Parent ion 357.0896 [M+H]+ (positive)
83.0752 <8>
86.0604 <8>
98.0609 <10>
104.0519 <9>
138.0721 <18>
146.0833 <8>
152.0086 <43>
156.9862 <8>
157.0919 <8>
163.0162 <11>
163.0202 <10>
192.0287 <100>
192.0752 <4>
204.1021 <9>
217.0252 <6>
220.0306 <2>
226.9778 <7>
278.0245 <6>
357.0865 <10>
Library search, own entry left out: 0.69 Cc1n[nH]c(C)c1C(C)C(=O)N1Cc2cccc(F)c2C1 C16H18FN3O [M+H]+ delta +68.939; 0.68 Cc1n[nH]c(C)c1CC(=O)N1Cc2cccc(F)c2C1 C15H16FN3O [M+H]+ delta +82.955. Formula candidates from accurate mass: C12H17N6O3PS (+0.8 ppm), C13H16F4N2O3S (+1.5 ppm), C13H11F3N6O3 (-6.0 ppm); 132 CHNOPSFCl formulas within 10 ppm. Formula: C13H16F4N2O3S. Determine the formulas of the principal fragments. 163.0162 C7H3F4+; 104.0519 C4H10NS+; 98.0609 C5H8NO+. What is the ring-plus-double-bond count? 5. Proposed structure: CCCCN(CC(N)=O)S(=O)(=O)c1ccc(F)c(C(F)(F)F)c1. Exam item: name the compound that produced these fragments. 2-[N-butyl-4-fluoro-3-(trifluoromethyl)benzenesulfonamido]acetamide. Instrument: Bruker timsTOF Pro 2. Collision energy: 40 eV. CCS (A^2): 183.0.
